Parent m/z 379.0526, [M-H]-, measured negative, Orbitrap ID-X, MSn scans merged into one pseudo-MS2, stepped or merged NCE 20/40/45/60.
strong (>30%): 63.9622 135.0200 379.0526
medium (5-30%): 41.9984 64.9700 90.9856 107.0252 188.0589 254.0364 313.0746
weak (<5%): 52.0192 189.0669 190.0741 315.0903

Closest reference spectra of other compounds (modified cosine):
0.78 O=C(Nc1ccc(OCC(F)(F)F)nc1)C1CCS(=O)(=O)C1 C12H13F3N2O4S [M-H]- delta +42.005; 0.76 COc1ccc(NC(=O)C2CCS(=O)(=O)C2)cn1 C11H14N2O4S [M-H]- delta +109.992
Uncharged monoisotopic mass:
380.0598
Formulas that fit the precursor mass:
C14H20O8S2 (-0.2 ppm), C17H17ClN2O4S (+0.3 ppm), C9H19Cl2FN6O3S (-0.4 ppm), C17H15Cl2FN4O (-2.2 ppm); 96 CHNOPSFCl formulas within 5 ppm
Deduce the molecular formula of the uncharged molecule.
C17H17ClN2O4S
Structurally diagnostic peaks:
41.9984 = cyanate
Unsaturation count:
10
SMILES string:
O=C(Nc1ccc(=O)n(Cc2ccccc2Cl)c1)C1CCS(=O)(=O)C1
